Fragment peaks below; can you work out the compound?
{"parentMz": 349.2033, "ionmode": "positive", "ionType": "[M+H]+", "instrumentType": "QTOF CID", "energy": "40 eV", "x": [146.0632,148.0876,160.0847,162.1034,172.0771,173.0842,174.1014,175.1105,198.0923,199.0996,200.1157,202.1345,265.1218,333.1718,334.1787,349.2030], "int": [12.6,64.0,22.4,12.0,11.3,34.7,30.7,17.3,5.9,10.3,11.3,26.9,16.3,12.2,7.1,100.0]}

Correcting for [M+H]+, the parent compound comes out at 349.2033 - 1.0073 = 348.1960 Da.
Mass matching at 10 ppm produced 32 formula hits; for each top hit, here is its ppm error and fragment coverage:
C18H25FN4O2 -0.4 ppm, 68%
C21H24N4O +2.9 ppm, 74%
C11H22F2N10O +4.1 ppm, 75%
C16H30FN2O3P -5.1 ppm, 67%
C18H28N4OS -6.8 ppm, 66%
Tie-break: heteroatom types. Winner C21H24N4O (+2.9 ppm, RDBE 12); runner-up C11H22F2N10O needs more element kinds.
Interpreting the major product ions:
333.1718 C20H21N4O+, loss of CH4
265.1218 C16H15N3O+, loss of C5H10N
202.1345 C12H16N3+, loss of C9H9NO
174.1014 C10H12N3+, loss of C11H13NO
172.0771 C11H10NO+, loss of C10H15N3
162.1034 C9H12N3+, loss of C12H13NO
148.0876 C8H10N3+, loss of C13H15NO
Portions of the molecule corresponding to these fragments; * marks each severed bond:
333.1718 *Oc1ccc2[nH]cc(C3CCN(c4ccnc(C5CC5)n4)CC3)c2c1
202.1345 *C1CCN(c2ccnc(C3CC3)n2)CC1
Output: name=3-[1-(2-cyclopropylpyrimidin-4-yl)piperidin-4-yl]-5-methoxy-1H-indole; formula=C21H24N4O; smiles=C1(c2c[nH]c3ccc(OC)cc23)CCN(c2ccnc(C3CC3)n2)CC1
